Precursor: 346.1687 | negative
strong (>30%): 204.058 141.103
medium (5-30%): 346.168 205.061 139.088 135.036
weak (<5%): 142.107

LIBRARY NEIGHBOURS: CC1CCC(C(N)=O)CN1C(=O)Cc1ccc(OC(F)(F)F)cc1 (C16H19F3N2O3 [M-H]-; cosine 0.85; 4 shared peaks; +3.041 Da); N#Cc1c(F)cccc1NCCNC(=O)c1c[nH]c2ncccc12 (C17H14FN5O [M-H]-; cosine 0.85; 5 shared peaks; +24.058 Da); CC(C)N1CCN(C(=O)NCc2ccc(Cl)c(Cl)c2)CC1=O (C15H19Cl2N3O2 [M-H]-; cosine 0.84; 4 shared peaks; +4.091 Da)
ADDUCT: [M-H]-
NEUTRAL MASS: 347.1758
CANDIDATE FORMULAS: C17H22FN5O2 (+0.6 ppm), C19H26ClN3O (-1.3 ppm), C10H27F2N7S2 (+6.4 ppm), C14H26FN5O2S (-9.1 ppm); 37 CHNOPSFCl formulas within 10 ppm
FORMULA: C17H22FN5O2
FRAGMENTS: 204.058 C10H7FN3O-; 141.103 C7H13N2O-; 139.088 C7H11N2O-; 135.036 C7H4FN2-
NAME: N-{2-[(2-cyano-3-fluorophenyl)amino]ethyl}-3-acetamidopiperidine-1-carboxamide
SMILES: CC(=O)NC1CCCN(C(=O)NCCNc2cccc(F)c2C#N)C1
INSTRUMENT: Bruker timsTOF Pro 2
COLLISION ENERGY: stepped 20/40/60 eV
CCS: 179.6
